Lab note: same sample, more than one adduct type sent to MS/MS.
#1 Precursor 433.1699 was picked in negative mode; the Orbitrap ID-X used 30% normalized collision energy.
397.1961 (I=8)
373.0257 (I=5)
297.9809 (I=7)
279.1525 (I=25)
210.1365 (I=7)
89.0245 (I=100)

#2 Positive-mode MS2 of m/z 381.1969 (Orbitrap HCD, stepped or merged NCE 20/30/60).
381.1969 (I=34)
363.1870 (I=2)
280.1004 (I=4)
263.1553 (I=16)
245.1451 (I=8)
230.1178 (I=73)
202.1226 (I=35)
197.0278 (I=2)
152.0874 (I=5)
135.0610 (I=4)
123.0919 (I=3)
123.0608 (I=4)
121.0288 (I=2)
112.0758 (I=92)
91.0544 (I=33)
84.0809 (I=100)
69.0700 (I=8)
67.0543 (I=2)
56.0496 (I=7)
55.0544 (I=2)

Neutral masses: 398.2005 from 433.1699 as [M+Cl]-, 398.2002 from 381.1969 as [M+H-H2O]+.
Elemental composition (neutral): C23H27FN2O3. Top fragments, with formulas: from the [M+H-H2O]+ precursor, 230.1178 C14H16NO2+, 202.1226 C13H16NO+, 112.0758 C6H10NO+, 91.0544 C7H7+, 84.0809 C5H10N+. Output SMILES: CC(O)(CNC(=O)C1CCCN(C(=O)Cc2ccccc2)C1)c1ccc(F)cc1.
